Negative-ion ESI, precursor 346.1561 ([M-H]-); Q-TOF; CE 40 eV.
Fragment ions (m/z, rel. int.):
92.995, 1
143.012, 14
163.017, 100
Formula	C16H21F4N3O
Smiles	CC(CNC(=O)c1ccc(F)c(C(F)(F)F)c1)N1CCN(C)CC1
